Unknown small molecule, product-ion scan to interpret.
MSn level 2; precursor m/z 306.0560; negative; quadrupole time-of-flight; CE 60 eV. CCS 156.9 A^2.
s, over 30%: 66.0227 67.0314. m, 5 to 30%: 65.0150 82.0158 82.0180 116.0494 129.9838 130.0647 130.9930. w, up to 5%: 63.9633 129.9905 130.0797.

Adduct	[M-H]-
Precursor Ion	C13H12N3O4S-
Fragments	130.9930 C3H3N2O2S-, 129.9838 C3H2N2O2S-, 116.0494 C8H6N-, 67.0314 C3H3N2-, 66.0227 C3H2N2-, 65.0150 C3HN2-
Formula	C13H13N3O4S
Rdbe	9
Smiles	N1(S(=O)(=O)c2cn[nH]c2)CC(CC(=O)O)c2ccccc21
